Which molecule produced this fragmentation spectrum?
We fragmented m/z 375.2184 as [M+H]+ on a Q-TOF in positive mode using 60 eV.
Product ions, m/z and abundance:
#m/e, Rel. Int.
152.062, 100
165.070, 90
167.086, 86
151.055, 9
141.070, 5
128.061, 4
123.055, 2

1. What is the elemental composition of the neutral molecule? C23H26N4O
2. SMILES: n1c(C(=O)N2CCN(C(c3ccccc3)c3ccccc3)CC2)cc(C)n1C
